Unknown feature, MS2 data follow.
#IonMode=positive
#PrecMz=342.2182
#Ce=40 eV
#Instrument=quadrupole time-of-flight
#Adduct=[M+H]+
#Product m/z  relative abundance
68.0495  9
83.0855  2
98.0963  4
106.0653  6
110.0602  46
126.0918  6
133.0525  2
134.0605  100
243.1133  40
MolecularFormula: C20H27N3O2
Best-matching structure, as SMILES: C1(C)CCCCN1C(=O)c1ccc(NCc2c(C)noc2C)c(C)c1
